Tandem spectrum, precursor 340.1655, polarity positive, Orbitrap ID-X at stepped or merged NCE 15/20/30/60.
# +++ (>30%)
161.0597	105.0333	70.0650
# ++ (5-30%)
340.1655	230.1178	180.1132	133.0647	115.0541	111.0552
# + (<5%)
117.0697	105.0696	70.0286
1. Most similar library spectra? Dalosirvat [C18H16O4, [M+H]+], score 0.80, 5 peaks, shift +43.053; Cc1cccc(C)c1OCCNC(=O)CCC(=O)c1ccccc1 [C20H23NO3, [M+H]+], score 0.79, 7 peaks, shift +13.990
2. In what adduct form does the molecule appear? [M+H]+
3. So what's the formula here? C19H21N3O3
4. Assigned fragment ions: 230.1178 C14H16NO2+, 180.1132 C9H14N3O+, 161.0597 C10H9O2+, 133.0647 C9H9O+, 115.0541 C9H7+, 111.0552 C5H7N2O+, 105.0333 C7H5O+, 70.0650 C4H8N+
5. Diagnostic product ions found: 105.0333 = benzoyl, 70.0650 = pyrrolinium (proline/pyrrolidine immonium)
6. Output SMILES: Cc1nccc(OC2CCN(C(=O)CCC(=O)c3ccccc3)C2)n1
